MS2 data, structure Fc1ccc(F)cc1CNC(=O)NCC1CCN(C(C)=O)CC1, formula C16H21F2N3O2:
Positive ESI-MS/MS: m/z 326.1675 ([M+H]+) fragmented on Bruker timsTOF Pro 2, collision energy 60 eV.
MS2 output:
98.0967:59
101.0200:4
107.0299:3
127.0358:100
141.1029:11
